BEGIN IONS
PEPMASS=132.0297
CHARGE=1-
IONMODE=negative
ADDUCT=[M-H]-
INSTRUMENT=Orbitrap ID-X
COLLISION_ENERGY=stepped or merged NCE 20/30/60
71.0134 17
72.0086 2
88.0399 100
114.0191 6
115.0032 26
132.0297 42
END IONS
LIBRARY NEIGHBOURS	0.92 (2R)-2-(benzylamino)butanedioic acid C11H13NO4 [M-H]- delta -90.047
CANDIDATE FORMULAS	C4H7NO4 (-4.0 ppm)
FORMULA	C4H7NO4
RDBE	2
NP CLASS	Amino acids and Peptides; Small peptides
SMILES	C(=O)(O)C(N)CC(=O)O
REPORTED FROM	Caenorhabditis elegans, Homo sapiens, Escherichia coli, among others
